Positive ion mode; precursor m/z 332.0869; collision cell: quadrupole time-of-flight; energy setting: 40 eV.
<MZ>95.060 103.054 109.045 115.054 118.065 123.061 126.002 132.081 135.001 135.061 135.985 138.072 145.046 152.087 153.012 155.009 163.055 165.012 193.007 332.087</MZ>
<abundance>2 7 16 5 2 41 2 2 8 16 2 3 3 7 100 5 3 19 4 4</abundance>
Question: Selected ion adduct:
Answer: [M+H]+
Question: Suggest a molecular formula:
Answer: C16H14FN3O2S
Question: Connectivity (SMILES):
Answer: O=C(Cn1cnc2ccsc2c1=O)NCCc1ccc(F)cc1
Question: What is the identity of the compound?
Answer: N-[2-(4-fluorophenyl)ethyl]-2-{4-oxo-3H,4H-thieno[3,2-d]pyrimidin-3-yl}acetamide
